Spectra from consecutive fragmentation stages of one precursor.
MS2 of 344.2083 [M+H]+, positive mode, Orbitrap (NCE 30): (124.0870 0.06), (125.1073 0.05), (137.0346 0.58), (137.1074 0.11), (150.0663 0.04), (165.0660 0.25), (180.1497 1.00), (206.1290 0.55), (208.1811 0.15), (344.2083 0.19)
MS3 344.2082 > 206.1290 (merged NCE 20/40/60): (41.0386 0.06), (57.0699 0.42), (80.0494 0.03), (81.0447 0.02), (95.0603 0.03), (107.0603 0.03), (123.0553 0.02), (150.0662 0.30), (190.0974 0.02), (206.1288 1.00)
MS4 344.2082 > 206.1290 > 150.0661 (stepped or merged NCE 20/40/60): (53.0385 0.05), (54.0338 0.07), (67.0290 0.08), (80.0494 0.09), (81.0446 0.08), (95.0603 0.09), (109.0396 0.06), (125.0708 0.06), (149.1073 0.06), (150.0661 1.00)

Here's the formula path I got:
C18H26N5O2+ -(C7H10N2O)-> C11H16N3O+ -(C4H8)-> C7H8N3O+
1. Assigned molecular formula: C18H25N5O2
2. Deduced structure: C1CN(C(=O)Nc2cccnc2OCC)Cc2cc(C(C)(C)C)nn21
